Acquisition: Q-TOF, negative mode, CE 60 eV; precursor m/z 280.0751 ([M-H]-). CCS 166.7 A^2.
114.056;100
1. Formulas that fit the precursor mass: C13H8FN7 (-0.5 ppm), C15H11F4N (-1.4 ppm), C14H16ClNO3 (+1.8 ppm), C10H17F2N3S2 (-2.9 ppm), C20H11NO (-6.0 ppm); 32 CHNOPSFCl formulas within 10 ppm
2. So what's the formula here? C14H16ClNO3
3. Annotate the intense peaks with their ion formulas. 114.056 C5H8NO2-
4. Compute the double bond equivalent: 7
5. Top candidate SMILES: O=C(O)C1CCCN1C(=O)CCc1cccc(Cl)c1
